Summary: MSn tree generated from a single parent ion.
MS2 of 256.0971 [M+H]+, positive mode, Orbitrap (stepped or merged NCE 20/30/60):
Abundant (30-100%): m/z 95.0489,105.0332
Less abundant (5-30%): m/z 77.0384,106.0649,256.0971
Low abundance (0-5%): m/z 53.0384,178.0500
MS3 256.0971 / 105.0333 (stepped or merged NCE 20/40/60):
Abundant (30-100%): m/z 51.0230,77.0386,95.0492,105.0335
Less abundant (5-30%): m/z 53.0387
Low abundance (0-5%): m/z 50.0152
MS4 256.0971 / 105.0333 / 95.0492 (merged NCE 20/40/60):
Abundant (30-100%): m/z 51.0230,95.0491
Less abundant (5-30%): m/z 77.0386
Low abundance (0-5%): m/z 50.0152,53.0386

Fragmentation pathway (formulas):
C15H14NO3+, minus C8H9NO2 gives C7H5O+
1. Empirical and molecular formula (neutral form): C15H13NO3
2. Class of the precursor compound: Organic oxygen compounds > Organooxygen compounds > Carbonyl compounds
3. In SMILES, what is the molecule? OC(=O)C1CCn2c(C(=O)c3ccccc3)ccc21
4. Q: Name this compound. Ketorolac
